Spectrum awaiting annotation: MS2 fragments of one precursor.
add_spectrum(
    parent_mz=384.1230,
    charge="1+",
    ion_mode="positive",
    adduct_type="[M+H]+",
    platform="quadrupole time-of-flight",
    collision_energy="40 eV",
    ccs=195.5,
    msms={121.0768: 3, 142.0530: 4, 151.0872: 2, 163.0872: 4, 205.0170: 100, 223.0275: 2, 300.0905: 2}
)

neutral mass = 383.1149
precursor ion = C19H19ClN5O2+
formula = C19H18ClN5O2
rdbe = 13
smiles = Cc1nnc(C23CCC2CCN3C(=O)c2ccn(-c3cccc(Cl)c3)n2)o1
